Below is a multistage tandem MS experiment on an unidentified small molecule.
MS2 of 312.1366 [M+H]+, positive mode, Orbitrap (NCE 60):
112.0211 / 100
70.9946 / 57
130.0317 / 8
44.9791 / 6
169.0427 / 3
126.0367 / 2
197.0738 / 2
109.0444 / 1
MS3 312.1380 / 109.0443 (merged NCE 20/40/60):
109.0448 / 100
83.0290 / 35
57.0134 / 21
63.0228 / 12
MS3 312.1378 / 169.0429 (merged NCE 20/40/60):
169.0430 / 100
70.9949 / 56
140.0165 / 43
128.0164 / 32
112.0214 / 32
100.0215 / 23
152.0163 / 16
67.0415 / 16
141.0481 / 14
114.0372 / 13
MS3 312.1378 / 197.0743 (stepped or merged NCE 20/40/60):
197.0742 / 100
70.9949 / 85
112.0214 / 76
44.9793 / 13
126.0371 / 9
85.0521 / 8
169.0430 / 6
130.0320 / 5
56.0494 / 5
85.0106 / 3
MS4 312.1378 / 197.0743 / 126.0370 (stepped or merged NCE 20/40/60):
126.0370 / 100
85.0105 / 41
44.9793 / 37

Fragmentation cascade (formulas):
C14H22N3O3S+, minus C7H13NO2 gives C7H9N2OS+
C14H22N3O3S+, minus C5H9NO2 gives C9H13N2OS+, minus C3H5NO gives C6H8NS+
Q: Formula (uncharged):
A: C14H21N3O3S
Q: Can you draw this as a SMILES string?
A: Cc1nc(CN2CCOC(C(=O)N3CCOCC3)C2)cs1
Q: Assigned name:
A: 4-[(2-methyl-1,3-thiazol-4-yl)methyl]-2-(morpholine-4-carbonyl)morpholine
